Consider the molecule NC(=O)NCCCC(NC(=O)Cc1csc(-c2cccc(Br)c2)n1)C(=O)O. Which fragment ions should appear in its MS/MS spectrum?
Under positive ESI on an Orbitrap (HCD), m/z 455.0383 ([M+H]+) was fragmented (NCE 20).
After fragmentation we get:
strong (>30%): 438.0118
medium (5-30%): 70.0650 394.0221 115.0865 278.9586 279.9429 113.0708 297.9535 455.0384 176.1031 114.0549 130.0974
